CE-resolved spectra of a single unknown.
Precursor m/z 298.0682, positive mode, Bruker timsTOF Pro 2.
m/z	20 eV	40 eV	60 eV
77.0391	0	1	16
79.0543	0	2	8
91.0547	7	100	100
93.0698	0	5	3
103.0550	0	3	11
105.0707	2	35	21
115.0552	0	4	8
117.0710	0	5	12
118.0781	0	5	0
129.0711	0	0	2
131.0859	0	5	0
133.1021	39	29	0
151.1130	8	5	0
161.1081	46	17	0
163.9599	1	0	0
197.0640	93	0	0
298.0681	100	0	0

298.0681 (C12H16N3O2S2+) is most intense at low collision energy but is overtaken by 91.0547 (C7H7+) at high collision energy.
Which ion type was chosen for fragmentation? [M+H]+
Neutral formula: C12H15N3O2S2
Output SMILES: CC(C)Cc1ccc(S(=O)(=O)Nc2nncs2)cc1
So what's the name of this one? 4-(2-methylpropyl)-N-(1,3,4-thiadiazol-2-yl)benzene-1-sulfonamide
